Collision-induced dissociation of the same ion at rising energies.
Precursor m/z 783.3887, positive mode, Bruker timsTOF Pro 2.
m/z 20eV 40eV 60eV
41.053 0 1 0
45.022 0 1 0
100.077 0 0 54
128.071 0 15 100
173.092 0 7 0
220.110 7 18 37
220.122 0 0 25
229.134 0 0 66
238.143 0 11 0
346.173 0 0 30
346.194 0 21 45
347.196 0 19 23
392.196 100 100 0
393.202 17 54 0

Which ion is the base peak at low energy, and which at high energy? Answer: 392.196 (C23H26N3O3+) and 128.071 (C6H10NO2+), respectively.
Q: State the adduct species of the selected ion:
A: [2M+H]+
Q: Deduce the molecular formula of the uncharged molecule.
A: C23H25N3O3
Q: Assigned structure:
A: O=C(CN1CCCC1C(=O)O)NCC(c1ccccc1)c1c[nH]c2ccccc12
